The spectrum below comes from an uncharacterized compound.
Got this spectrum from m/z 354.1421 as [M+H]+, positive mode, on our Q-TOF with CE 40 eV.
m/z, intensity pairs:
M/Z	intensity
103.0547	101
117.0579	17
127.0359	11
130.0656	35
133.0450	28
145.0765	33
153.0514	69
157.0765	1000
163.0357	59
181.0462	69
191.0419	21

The [M+H]+ assignment implies a neutral mass of 354.1421 - 1.0073 = 353.1348 Da.
Even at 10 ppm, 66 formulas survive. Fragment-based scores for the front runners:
C17H18F3N3O2 -0.8 ppm, 100%
C15H23N5OS2 +1.2 ppm, 100%
C18H22F2NO2P -2.3 ppm, 100%
C20H17F2N3O +2.4 ppm, 100%
C12H16FN9O3 -3.4 ppm, 100%
Explained-intensity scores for C20H17F2N3O and C17H18F3N3O2 are indistinguishable; the molecular formula is C20H17F2N3O (+2.4 ppm, RDBE 13).
MS2 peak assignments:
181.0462 C10H7F2O+, loss of C10H11N3
163.0357 C10H5F2+, loss of C10H13N3O
157.0765 C10H9N2+, loss of C10H9F2NO
153.0514 C9H7F2+, loss of C11H11N3O
145.0765 C9H9N2+, loss of C11H9F2NO
103.0547 C8H7+, loss of C12H11F2N3O
The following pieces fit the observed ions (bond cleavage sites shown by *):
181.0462 *C(=O)C1CC1c1ccc(F)c(F)c1
157.0765 *Cc1ncc(-c2ccccc2)[nH]1
153.0514 *C1CC1c1ccc(F)c(F)c1
145.0765 *c1ncc(-c2ccccc2)[nH]1
Result: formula C20H17F2N3O, SMILES Fc1ccc(C2CC2C(=O)NCc2ncc(-c3ccccc3)[nH]2)cc1F
